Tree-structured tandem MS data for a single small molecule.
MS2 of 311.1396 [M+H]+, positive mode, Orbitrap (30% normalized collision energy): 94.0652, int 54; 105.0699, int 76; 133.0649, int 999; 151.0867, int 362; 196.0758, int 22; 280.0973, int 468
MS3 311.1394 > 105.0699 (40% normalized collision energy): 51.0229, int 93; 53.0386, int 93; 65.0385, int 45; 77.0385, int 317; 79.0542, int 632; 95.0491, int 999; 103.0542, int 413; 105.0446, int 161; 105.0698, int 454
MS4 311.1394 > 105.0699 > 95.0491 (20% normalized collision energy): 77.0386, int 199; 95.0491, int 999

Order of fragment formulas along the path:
C18H19N2O3+ -(C10H10N2O3)-> C8H9+
1. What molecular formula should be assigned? C18H18N2O3
2. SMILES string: CNC(=O)c1cccc(NC(=O)C2CCOc3ccccc32)c1
